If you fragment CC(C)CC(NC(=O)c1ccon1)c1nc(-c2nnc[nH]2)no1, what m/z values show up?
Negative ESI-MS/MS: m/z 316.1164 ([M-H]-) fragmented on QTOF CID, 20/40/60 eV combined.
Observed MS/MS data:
<peaks>
66.010 27
80.026 28
108.032 999
233.116 50
247.096 55
261.112 62
</peaks>
Ion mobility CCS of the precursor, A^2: 240.6
